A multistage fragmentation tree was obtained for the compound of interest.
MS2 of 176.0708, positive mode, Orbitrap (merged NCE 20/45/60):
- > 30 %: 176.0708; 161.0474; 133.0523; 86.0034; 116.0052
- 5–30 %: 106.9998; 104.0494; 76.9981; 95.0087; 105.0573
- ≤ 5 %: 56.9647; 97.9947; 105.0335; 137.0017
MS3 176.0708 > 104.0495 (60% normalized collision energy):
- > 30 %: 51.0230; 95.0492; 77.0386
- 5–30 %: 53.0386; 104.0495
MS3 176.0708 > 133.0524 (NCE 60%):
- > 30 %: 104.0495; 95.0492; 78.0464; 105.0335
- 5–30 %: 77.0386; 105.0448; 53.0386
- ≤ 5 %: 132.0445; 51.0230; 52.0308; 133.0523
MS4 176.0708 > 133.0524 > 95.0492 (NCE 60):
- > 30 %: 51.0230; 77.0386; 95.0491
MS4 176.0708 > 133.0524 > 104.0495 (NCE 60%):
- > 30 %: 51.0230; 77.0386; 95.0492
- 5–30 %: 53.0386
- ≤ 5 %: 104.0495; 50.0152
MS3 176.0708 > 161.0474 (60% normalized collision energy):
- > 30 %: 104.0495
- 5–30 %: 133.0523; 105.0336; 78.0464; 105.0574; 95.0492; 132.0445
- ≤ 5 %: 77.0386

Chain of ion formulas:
C10H10NO2+ -(C2H3O)-> C8H7NO+ -(C2N)-> C6H7O+
C10H10NO2+ -(C2H3O)-> C8H7NO+ -(CHO)-> C7H6N+
C10H10NO2+ -(CH3)-> C9H7NO2+
1. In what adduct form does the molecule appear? [M+H]+
2. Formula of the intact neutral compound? C10H9NO2
3. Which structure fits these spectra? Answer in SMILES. COc1c[nH]c(=O)c2ccccc12
4. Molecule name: 4-methoxy-2h-isoquinolin-1-one
